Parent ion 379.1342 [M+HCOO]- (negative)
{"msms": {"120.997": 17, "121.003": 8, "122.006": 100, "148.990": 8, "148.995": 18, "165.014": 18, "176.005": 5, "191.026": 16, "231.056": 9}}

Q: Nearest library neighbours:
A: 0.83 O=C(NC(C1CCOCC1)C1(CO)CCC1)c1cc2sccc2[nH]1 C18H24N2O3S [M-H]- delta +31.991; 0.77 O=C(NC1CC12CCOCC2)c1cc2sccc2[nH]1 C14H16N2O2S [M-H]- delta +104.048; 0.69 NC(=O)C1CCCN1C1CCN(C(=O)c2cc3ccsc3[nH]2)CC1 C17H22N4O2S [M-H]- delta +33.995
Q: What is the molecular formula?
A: C17H22N2O3S
Q: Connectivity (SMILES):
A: CCOC1CC(NC(=O)c2cc3sccc3[nH]2)C12CCOCC2
Q: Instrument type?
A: Bruker timsTOF Pro 2
Q: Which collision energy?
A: 60 eV
Q: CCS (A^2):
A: 191.8
